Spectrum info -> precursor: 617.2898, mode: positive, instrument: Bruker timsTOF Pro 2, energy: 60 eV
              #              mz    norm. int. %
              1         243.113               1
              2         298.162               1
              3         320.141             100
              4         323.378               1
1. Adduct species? [2M+Na]+
2. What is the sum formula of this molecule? C14H23N3O2S
3. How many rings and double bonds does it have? 5
4. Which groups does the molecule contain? sulfonamide, piperidine, imidazole
5. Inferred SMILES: Cn1cnc(S(=O)(=O)N2CCC3(CCCCC3)CC2)c1
